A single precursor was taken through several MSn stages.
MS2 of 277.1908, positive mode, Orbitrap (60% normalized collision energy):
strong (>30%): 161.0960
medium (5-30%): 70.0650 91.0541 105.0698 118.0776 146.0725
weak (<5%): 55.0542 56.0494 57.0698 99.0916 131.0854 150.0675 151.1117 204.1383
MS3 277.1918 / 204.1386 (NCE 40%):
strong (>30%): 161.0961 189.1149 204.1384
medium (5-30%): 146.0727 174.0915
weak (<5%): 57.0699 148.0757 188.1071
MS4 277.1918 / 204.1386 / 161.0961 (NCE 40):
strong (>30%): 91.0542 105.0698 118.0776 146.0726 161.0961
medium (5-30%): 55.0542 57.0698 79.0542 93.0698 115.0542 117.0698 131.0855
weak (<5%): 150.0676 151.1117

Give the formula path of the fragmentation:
C16H25N2O2+, minus C3H7NO gives C13H18NO+, minus C2H5N gives C11H13O+
What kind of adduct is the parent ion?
[M+H]+
Q: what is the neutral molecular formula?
C16H24N2O2
What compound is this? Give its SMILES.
CC(C)(C)c1ccc(C(=O)N2CCNCC(O)C2)cc1
